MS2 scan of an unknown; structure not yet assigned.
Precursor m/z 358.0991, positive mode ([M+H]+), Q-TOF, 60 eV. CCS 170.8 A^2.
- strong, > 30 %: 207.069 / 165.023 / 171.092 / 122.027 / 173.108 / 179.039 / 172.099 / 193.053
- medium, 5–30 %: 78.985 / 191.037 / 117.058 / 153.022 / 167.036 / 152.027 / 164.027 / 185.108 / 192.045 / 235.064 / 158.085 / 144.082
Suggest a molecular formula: C15H20ClN3O3S. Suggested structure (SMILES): CN(CC(=O)N1CCN(C2CC2)c2cc(Cl)ccc21)S(C)(=O)=O.
